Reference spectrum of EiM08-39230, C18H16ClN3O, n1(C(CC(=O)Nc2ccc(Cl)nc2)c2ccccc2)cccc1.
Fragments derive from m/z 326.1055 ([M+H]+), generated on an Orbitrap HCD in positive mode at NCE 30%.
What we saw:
68.049; 6 / 105.070; 83 / 129.021; 4 / 131.049; 2 / 135.044; 11 / 155.001; 25 / 156.081; 61 / 181.016; 3 /
217.053; 100 / 218.037; 3 / 259.064; 4
